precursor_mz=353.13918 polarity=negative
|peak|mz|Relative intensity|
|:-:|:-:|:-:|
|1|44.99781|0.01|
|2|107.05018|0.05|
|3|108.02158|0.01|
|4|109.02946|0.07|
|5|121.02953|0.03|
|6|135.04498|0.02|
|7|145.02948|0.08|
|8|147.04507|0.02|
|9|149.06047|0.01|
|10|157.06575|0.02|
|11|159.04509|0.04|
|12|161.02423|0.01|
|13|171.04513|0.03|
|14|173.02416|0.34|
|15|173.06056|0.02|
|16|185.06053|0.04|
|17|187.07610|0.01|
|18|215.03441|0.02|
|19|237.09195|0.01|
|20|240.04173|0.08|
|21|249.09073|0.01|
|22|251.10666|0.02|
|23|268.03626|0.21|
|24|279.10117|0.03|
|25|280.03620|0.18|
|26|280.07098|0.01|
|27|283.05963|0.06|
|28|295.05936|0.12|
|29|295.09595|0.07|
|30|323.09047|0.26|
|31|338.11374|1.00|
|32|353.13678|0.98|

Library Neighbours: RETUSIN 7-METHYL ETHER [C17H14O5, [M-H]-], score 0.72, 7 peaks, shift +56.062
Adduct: [M-H]-
Neutral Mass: 354.1467
Formula: C21H22O5
Fragments: 323.09047 C19H15O5-; 295.09595 C18H15O4-; 283.05963 C16H11O5-; 268.03626 C15H8O5-; 240.04173 C14H8O4-; 173.02416 C10H5O3-; 145.02948 C9H5O2-; 109.02946 C6H5O2-
Class: Phenylpropanoids and polyketides > 2-arylbenzofuran flavonoids
Np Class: Shikimates and Phenylpropanoids; Isoflavonoids; 2-arylbenzofurans
Name: Gancaonin I
Smiles: COc1cc2oc(-c3ccc(O)cc3O)cc2c(OC)c1CC=C(C)C
Instrument: Orbitrap ID-X
Collision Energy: merged NCE 20/30/60
